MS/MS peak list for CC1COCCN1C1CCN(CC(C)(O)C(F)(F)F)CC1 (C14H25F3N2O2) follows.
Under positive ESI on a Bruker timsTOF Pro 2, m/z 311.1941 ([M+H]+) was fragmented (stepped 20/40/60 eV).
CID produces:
97.089 (2, C6H11N+), 156.064 (5, C5H9F3NO+), 182.079 (6, C7H11F3NO+), 210.111 (100, C9H15F3NO+), 311.195 (49, C14H26F3N2O2+)
